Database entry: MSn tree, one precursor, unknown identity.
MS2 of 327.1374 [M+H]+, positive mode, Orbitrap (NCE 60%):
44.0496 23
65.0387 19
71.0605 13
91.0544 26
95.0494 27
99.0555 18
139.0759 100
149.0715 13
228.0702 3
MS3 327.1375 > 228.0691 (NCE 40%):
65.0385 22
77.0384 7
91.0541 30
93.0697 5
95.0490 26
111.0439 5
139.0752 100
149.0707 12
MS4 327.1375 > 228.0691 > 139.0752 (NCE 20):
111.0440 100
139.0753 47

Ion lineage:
C15H23N2O4S+ -(C5H9NO)-> C10H14NO3S+
1. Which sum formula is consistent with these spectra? C15H22N2O4S
2. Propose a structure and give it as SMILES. CCOc1cccc(S(=O)(=O)N2CCN(C(C)C)C(=O)C2)c1
